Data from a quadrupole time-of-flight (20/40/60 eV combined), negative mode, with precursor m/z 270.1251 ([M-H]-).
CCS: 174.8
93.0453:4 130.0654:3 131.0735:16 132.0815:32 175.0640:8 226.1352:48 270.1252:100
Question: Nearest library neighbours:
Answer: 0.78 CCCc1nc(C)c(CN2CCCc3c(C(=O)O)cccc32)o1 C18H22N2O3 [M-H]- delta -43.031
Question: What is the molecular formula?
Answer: C15H17N3O2
Question: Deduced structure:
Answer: Cn1ccc(CN2CCCc3c(C(=O)O)cccc32)n1
